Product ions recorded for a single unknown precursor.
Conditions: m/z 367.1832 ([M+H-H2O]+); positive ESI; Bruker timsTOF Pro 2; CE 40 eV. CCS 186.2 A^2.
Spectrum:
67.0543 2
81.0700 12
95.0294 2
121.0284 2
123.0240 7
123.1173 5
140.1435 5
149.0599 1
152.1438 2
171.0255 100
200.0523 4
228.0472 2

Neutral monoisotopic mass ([M+H-H2O]+): 367.1832 + 17.0033 = 384.1865 Da
79 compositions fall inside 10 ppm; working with C19H26F2N2O4 (+1.1 ppm; RDBE 7).
Product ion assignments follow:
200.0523 C9H8F2NO2+, loss of C10H17NO
171.0255 C8H5F2O2+, loss of C11H20N2O
140.1435 C9H18N+, loss of C10H7F2NO3
123.1173 C9H15+, loss of C10H10F2N2O3
123.0240 C7H4FO+, loss of C12H21FN2O2
81.0700 C6H9+, loss of C13H16F2N2O3
Annotated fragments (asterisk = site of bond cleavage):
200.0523 *CNC(=O)c1ccccc1OC(F)F
171.0255 *C(=O)c1ccccc1OC(F)F
140.1435 *NCC(*)(C)C1CCCCC1
123.1173 *CC(*)(C)C1CCCCC1
In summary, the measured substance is CC(O)(CNC(=O)CNC(=O)c1ccccc1OC(F)F)C1CCCCC1, of composition C19H26F2N2O4.
